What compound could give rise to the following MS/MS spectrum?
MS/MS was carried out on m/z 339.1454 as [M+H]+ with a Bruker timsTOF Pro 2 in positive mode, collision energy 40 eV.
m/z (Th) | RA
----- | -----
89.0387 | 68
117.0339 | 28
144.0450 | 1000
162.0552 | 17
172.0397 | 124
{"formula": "C18H18N4O3", "smiles": "Cc1noc(C2CCN(C(=O)c3cc4ccccc4c(=O)[nH]3)CC2)n1", "name": "3-[4-(3-methyl-1,2,4-oxadiazol-5-yl)piperidine-1-carbonyl]-1,2-dihydroisoquinolin-1-one"}
